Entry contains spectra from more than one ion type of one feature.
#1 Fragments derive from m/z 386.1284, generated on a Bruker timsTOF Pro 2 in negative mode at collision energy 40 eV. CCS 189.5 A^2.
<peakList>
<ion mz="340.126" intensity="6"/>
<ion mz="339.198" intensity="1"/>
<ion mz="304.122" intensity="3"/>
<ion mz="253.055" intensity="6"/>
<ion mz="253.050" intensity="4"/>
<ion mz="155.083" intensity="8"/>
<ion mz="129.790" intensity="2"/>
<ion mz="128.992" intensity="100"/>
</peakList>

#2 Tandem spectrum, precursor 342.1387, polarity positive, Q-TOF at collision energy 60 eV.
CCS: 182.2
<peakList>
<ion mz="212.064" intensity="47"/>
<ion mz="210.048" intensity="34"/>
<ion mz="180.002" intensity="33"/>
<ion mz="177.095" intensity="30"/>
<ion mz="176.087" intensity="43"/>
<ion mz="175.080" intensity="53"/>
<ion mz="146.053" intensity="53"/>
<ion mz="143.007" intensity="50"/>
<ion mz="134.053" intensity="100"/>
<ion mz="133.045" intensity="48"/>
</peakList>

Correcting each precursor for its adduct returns 341.1302 from 386.1284 as [M+HCOO]-; 341.1314 from 342.1387 as [M+H]+.
Which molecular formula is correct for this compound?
C16H21ClFN3O2
Interpreted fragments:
from the [M+H]+ precursor, 175.080 C11H10FN+; 146.053 C10H7F+; 143.007 C7H5ClF+; 134.053 C9H7F+; 133.045 C9H6F+
Any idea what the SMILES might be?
CN1CCC(NC(=O)N2CCOCC2)C1c1ccc(Cl)c(F)c1
